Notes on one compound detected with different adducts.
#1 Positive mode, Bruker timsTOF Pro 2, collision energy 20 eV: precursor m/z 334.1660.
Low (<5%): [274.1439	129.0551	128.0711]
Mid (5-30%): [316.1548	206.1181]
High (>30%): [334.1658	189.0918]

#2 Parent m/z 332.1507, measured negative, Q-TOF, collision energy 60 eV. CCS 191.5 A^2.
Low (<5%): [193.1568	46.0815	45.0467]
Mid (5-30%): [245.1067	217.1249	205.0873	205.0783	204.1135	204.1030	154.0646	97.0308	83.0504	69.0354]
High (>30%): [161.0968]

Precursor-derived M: 333.1587 from 334.1660 as [M+H]+, 333.1580 from 332.1507 as [M-H]-.
1. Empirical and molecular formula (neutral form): C18H23NO5
2. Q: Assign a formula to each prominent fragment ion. from the [M-H]- precursor, 204.1030 C12H14NO2-, 161.0968 C11H13O-, 97.0308 C5H5O2-, 83.0504 C5H7O-, 69.0354 C4H5O-
3. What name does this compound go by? 2-{3-[4-(oxan-4-yl)benzamido]oxolan-3-yl}acetic acid
4. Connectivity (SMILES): C1COCC1(CC(=O)O)NC(=O)c1ccc(C2CCOCC2)cc1
